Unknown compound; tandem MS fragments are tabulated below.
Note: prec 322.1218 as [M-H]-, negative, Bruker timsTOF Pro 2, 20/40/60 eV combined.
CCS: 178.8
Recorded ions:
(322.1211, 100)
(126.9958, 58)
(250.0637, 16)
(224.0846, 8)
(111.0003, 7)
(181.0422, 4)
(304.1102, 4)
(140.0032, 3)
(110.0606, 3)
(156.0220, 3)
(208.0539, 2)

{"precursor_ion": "C17H21ClNO3-", "formula": "C17H22ClNO3", "rdbe": "7", "smiles": "C(=O)(O)CC1CCCN1Cc1cc(Cl)ccc1OCC1CC1", "name": "2-(1-{[5-chloro-2-(cyclopropylmethoxy)phenyl]methyl}pyrrolidin-2-yl)acetic acid"}
